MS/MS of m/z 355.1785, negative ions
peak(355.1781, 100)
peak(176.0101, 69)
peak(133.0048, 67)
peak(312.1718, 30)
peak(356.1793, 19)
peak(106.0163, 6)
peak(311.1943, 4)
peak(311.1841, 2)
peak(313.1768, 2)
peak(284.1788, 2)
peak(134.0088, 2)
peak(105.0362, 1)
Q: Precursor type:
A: [M-H]-
Q: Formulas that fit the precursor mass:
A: C11H26ClFN8O2 (+1.8 ppm), C19H24N4O3 (+2.6 ppm), C12H29FN6OS2 (+8.3 ppm), C12H29N4O6P (+9.3 ppm); 48 CHNOPSFCl formulas within 10 ppm
Q: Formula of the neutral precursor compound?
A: C19H24N4O3
Q: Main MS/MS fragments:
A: 312.1718 C18H22N3O2-, 176.0101 C7H2N3O3-, 133.0048 C6HN2O2-
Q: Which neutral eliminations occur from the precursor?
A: CHNO (isocyanic acid) to 312.1718
Q: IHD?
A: 10
Q: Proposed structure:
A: C1C2CC3CC1CC(CN(C)C(=O)Cn1c(=O)[nH]cc(C#N)c1=O)(C2)C3
Q: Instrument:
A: Bruker timsTOF Pro 2
Q: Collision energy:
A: 40 eV
Q: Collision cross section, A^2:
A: 185.7
